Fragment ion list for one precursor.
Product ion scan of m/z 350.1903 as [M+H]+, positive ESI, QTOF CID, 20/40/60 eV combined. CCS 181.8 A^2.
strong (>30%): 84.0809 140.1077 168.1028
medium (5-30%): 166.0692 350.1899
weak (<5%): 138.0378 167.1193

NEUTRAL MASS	349.1824
PRECURSOR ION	C18H28N3O2S+
FRAGMENTS	168.1028 C9H14NO2+, 166.0692 C9H12NS+, 140.1077 C8H14NO+, 84.0809 C5H10N+
DIAGNOSTIC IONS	84.0809 = tetrahydropyridinium (piperidine type)
FORMULA	C18H27N3O2S
RDBE	7
GROUPS	amide; piperidine; thiazole
SMILES	CCC(=O)N1CCCCC1C(=O)NC(C)c1nc2c(s1)CCCC2
